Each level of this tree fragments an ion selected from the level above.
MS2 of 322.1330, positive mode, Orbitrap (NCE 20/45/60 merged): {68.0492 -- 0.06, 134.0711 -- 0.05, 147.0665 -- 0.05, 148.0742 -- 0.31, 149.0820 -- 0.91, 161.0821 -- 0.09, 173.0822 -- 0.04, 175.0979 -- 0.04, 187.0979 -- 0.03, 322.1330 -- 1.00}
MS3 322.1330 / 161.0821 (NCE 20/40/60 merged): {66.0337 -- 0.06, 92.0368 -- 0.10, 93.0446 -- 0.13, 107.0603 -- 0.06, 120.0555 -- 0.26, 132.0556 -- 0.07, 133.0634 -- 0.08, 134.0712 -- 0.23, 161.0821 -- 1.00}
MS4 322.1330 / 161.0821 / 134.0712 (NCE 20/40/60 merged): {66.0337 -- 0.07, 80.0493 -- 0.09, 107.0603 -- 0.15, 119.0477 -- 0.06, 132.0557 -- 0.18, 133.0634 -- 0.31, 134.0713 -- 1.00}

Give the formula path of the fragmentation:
C14H20N5O2S+, minus C6H11NO2S gives C8H9N4+, minus CHN gives C7H8N3+
Which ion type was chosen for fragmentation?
[M+H]+
Molecular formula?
C14H19N5O2S
Tentative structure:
Cc1cc2c(N3CCN(S(=O)(=O)C4CC4)CC3)nccn2n1
